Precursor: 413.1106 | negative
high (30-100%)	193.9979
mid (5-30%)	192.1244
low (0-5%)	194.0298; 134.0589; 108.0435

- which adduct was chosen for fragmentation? [M-H]-
- Molecular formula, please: C17H18ClF3N6O
- Connectivity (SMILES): CN1CCN(c2ncc(NC(=O)Nc3ccc(Cl)c(C(F)(F)F)c3)cn2)CC1
- MS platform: Orbitrap ID-X
- Which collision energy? NCE 60%
